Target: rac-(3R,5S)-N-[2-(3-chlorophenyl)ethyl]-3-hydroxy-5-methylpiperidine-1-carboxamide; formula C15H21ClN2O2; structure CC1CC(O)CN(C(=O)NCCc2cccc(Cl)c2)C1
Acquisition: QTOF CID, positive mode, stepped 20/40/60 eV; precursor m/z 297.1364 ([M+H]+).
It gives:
<pre>
79.054  6 <C6H7+>
81.070  14 <C6H9+>
98.097  100 <C6H12N+>
103.054  9 <C8H7+>
116.107  53 <C6H14NO+>
142.087  15 <C7H12NO2+>
279.126  7 <C15H20ClN2O+>
297.137  39 <C15H22ClN2O2+>
</pre>
